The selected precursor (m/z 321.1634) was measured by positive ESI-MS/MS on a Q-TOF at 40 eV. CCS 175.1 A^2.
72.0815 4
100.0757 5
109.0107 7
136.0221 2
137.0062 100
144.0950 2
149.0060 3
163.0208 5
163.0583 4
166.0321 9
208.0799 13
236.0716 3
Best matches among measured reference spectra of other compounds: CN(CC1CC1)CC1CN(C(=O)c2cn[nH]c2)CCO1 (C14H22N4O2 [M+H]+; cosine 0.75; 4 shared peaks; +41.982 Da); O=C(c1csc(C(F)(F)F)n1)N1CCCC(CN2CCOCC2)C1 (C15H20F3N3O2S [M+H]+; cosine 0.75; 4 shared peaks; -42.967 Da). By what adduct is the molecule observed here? [M+H]+. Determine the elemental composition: C17H24N2O2S. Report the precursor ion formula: C17H25N2O2S+. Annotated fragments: 208.0799 C11H14NOS+, 166.0321 C8H8NOS+, 137.0062 C7H5OS+, 109.0107 C6H5S+, 100.0757 C5H10NO+. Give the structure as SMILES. CC(C)=CCSc1ccccc1C(=O)NCC(C)(C)C(N)=O.
